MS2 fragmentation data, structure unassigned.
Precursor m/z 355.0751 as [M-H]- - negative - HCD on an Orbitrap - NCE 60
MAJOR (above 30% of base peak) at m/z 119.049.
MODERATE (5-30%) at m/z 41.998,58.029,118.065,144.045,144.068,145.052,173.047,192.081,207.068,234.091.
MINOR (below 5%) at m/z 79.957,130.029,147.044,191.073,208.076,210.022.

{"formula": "C18H16N2O4S", "smiles": "CC(=O)NS(=O)(=O)c1ccc(-c2c(-c3ccccc3)noc2C)cc1"}
